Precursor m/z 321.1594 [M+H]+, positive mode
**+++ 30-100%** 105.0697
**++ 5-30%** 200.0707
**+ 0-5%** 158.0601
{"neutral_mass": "320.1525", "candidate_formulas": "C20H20N2O2 (-1.1 ppm), C12H22ClFN6O (-2.0 ppm), C13H20N8S (-3.2 ppm); 17 CHNOPSFCl formulas within 5 ppm", "formula": "C20H20N2O2", "groups": "amide; benzene ring", "smiles": "Cc1ccccc1CNC(=O)CCc1conc1-c1ccccc1", "name": "N-[(2-METHYLPHENYL)METHYL]-3-(3-PHENYL-1,2-OXAZOL-4-YL)PROPANAMIDE", "instrument": "Orbitrap ID-X", "collision_energy": "NCE 30%"}
